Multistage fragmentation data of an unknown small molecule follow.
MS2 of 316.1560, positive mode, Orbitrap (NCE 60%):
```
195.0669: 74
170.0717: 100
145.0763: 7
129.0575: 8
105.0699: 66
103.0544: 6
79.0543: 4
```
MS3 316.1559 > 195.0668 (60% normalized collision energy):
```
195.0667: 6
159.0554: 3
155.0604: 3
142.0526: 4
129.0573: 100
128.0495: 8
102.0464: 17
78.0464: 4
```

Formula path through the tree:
C19H18N5+ -(C8H11N)-> C11H7N4+
adduct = [M+H]+
formula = C19H17N5
smiles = CC(N=C(NC#N)Nc1cccc2ncccc12)c1ccccc1
